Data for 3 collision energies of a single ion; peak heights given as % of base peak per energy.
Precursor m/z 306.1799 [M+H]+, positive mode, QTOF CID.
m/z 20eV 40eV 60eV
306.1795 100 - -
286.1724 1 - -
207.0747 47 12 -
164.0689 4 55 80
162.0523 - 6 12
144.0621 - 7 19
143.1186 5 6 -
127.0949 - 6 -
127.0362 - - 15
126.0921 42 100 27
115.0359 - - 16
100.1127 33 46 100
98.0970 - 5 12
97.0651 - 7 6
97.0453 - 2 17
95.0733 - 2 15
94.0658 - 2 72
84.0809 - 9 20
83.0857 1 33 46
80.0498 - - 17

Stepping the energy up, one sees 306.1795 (C14H23F3N3O+) lose its lead to 100.1127 (C6H14N+).
- Which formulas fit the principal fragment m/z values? 207.0747 C8H10F3N2O+, 164.0689 C7H9F3N+, 162.0523 C7H7F3N+, 144.0621 C7H8F2N+, 126.0921 C7H12NO+, 115.0359 C6H5F2+, 100.1127 C6H14N+, 98.0970 C6H12N+
- Identify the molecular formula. C14H22F3N3O
- 2D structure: CC1CCN(C(=O)NCC23CNCC2(C(F)(F)F)C3)CC1
